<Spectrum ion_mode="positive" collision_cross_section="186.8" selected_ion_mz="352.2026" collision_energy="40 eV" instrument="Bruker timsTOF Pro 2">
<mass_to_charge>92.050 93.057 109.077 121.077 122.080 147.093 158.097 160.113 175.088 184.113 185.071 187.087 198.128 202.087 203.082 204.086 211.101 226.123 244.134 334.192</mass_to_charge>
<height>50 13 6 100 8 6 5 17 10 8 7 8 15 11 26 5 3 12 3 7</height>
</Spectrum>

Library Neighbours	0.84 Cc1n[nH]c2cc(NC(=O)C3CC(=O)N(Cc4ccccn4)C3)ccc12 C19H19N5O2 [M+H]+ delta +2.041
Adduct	[M+H]+
Formula	C21H25N3O2
Smiles	c1cccc(CN2CC(C(=O)Nc3c(C)cccc3C(C)C)CC2=O)n1
